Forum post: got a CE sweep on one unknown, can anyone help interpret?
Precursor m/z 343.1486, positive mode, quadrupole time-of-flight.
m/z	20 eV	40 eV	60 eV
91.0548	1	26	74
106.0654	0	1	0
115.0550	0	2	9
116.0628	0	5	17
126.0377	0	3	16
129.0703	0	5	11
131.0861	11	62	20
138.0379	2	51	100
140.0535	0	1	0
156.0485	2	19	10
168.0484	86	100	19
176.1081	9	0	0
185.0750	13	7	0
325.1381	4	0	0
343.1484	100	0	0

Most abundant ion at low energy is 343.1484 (C19H23N2O2S+); at high energy it is 138.0379 (C7H8NS+).
Which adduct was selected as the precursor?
[M+H]+
Assigned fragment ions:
185.0750 C8H13N2OS+; 168.0484 C8H10NOS+; 156.0485 C7H10NOS+; 138.0379 C7H8NS+; 131.0861 C10H11+; 129.0703 C10H9+; 126.0377 C6H8NS+; 116.0628 C9H8+
What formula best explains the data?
C19H22N2O2S
Translate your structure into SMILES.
C=CCC(C(=O)NCCc1nc2c(s1)COCC2)c1ccccc1
Identify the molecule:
2-phenyl-N-(2-{4H,6H,7H-pyrano[4,3-d][1,3]thiazol-2-yl}ethyl)pent-4-enamide
